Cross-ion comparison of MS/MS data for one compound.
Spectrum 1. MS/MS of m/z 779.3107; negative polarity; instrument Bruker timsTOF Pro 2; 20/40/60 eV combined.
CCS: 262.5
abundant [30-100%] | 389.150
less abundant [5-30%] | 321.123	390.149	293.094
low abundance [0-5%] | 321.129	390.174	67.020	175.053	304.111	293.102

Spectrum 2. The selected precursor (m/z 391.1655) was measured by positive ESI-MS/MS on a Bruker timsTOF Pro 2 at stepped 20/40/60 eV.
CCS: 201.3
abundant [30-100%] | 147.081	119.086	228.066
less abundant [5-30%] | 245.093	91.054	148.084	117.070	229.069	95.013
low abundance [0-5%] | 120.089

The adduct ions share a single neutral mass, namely 390.1590 from 779.3107 as [2M-H]-, 390.1582 from 391.1655 as [M+H]+.
Proposed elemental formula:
C23H22N2O4
Which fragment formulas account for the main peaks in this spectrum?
from the [2M-H]- precursor, 389.150 C23H21N2O4-; 321.123 C19H17N2O3-; 293.094 C17H13N2O3-
Molecular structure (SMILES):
Cc1ccc(C(=O)NC2CCOc3c(C)cccc32)cc1NC(=O)c1ccco1
